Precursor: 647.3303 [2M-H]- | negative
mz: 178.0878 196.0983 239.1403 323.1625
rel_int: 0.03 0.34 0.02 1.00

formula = C16H24N2O5
smiles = O=C(O)CC1CN(C(=O)C2CC(=O)N(C3CCCC3)C2)CCO1
instrument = Bruker timsTOF Pro 2
collision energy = 20/40/60 eV combined
ccs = 248.8
